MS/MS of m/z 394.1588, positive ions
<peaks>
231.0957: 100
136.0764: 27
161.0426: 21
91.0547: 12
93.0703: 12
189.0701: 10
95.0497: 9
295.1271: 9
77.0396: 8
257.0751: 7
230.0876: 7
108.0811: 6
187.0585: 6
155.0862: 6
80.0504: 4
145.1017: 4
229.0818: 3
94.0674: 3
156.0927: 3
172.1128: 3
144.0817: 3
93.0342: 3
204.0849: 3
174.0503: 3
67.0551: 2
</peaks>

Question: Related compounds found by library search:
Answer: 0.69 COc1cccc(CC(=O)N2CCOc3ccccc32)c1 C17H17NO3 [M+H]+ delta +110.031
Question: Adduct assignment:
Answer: [M+H]+
Question: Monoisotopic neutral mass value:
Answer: 393.1511
Question: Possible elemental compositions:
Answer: C22H23N3O2S (+1.1 ppm), C19H22ClF2N5 (-4.2 ppm), C16H25F2N3O4S (-4.7 ppm), C14H30ClF2N3OS2 (+7.2 ppm), C12H18F3N9O3 (+7.8 ppm); 120 CHNOPSFCl formulas within 10 ppm
Question: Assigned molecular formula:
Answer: C22H23N3O2S
Question: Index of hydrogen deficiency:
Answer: 13
Question: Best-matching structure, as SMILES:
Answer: Cc1sc(NC(=O)C23CC4CC(C(=O)N2)C3C4)nc1-c1ccc2c(c1)CCC2
Question: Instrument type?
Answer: Bruker timsTOF Pro 2
Question: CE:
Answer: 60 eV
Question: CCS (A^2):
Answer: 206.5
